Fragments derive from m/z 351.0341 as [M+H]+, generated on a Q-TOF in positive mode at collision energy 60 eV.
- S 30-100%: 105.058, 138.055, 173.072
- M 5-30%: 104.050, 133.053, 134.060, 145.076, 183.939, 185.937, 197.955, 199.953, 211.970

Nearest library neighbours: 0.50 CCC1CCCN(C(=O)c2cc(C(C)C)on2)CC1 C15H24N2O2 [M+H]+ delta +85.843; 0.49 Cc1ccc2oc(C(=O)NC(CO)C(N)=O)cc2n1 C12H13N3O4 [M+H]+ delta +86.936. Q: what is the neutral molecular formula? C15H15BrN2O3. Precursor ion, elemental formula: C15H16BrN2O3+. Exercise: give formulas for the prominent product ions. 211.970 C8H7BrNO+, 197.955 C7H5BrNO+, 183.939 C6H3BrNO+, 138.055 C7H8NO2+, 134.060 C8H8NO+, 133.053 C8H7NO+, 105.058 C7H7N+, 104.050 C7H6N+. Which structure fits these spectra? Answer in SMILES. CC(C)c1cc(C(=O)N2CCOc3c(Br)cccc32)no1.
